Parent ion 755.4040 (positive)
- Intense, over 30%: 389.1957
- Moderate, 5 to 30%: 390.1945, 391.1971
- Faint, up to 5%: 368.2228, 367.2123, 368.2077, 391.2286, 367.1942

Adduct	[2M+Na]+
Formula	C21H26N4O2
Instrument	Bruker timsTOF Pro 2
Collision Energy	20 eV
Ccs	285.1
